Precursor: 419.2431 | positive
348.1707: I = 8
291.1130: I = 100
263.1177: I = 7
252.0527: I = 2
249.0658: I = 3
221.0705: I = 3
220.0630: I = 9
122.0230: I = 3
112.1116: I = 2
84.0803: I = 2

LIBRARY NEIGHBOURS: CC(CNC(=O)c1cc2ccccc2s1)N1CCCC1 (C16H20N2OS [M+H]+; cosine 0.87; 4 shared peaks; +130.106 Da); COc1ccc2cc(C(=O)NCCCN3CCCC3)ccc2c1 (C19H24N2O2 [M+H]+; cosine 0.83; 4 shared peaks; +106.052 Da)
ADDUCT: [M+H]+
CANDIDATE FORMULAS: C19H37F3O4S (-1.5 ppm), C14H32F2N6O6 (+1.6 ppm), C25H30N4O2 (-2.5 ppm), C18H35N4O5P (+3.1 ppm), C13H27F5N10 (+4.3 ppm); 44 CHNOPSFCl formulas within 5 ppm
FORMULA: C25H30N4O2
PRECURSOR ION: C25H31N4O2+
RDBE: 13
SMILES: CCCn1c(=O)c(-c2ccc(C(=O)NCCCN3CCCC3)cc2)nc2ccccc21
NAME: 4-(3-OXO-4-PROPYL-3,4-DIHYDROQUINOXALIN-2-YL)-N-[3-(PYRROLIDIN-1-YL)PROPYL]BENZAMIDE
INSTRUMENT: Orbitrap ID-X
COLLISION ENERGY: NCE 60%
